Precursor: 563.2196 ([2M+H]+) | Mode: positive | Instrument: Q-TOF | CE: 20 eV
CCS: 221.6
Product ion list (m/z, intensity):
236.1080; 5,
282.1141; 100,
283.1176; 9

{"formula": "C14H16FNO4", "fragments": "282.1141 C14H17FNO4+; 236.1080 C13H15FNO2+", "smiles": "Cc1ccc(F)c(C(=O)N2CCOC(C)(C(=O)O)C2)c1"}
